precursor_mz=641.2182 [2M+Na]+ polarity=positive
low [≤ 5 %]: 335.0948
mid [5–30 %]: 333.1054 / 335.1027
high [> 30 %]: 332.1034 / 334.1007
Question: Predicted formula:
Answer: C16H20ClNO3
Question: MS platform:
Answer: Bruker timsTOF Pro 2
Question: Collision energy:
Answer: 20/40/60 eV combined
Question: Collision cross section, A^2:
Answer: 256.8
